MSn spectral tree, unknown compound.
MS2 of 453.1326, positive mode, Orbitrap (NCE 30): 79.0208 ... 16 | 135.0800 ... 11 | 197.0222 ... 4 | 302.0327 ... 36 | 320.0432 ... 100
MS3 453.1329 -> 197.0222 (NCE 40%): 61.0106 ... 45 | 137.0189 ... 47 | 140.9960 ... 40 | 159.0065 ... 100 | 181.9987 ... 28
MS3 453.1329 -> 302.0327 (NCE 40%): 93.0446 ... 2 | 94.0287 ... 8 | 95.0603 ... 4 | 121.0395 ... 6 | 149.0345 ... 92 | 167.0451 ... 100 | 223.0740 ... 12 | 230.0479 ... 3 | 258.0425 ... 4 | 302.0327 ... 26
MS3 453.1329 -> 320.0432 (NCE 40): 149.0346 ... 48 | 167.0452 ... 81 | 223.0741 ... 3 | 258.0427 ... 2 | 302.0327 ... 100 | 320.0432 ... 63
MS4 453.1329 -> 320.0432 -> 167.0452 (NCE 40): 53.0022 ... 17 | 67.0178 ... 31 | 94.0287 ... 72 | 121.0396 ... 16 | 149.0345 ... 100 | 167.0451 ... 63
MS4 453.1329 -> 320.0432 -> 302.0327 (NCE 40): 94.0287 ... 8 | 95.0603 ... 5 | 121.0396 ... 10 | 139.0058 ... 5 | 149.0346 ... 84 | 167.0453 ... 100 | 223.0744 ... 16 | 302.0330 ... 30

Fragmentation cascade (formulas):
C23H22ClN4O4+ -(C9H13NO)-> C14H9ClN3O3+
{"adduct": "[M+H]+", "formula": "C23H21ClN4O4", "smiles": "COc1ccccc1CCNC(=O)c1cn(C)c2c(=O)n(-c3ccc(Cl)cc3)c(=O)[nH]c12"}
